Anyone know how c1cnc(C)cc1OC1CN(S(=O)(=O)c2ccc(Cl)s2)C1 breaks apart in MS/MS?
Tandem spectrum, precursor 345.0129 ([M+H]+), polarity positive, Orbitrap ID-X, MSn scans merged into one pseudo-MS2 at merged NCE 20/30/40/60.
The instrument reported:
**major (> 30 %)** 72.9838,104.9558,132.9507,180.9178 [C4H2ClO2S2+],235.9601 [C7H7ClNO2S2+],345.0125 [C13H14ClN2O3S2+]
**moderate (5–30 %)** 116.9558 [C4H2ClS+],144.9870
